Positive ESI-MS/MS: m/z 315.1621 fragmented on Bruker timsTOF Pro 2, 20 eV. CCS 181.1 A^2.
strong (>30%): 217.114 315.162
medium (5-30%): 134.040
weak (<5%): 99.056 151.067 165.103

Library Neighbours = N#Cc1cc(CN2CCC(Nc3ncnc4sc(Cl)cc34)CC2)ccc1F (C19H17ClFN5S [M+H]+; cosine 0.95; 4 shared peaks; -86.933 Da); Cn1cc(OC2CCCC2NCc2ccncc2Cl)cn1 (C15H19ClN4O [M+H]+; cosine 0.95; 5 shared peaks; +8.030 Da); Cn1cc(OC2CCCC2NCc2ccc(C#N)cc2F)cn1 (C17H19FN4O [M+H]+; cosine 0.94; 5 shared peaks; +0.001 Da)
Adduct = [M+H]+
Neutral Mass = 314.1543
Formula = C17H19FN4O
Groups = secondary amine, nitrile, benzene ring, pyrazole, aryl fluoride
Name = 2-fluoro-4-({[(1S,2R)-2-[(1-methyl-1H-pyrazol-4-yl)oxy]cyclopentyl]amino}methyl)benzonitrile
Smiles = n1(C)cc(OC2CCCC2NCc2ccc(C#N)c(F)c2)cn1
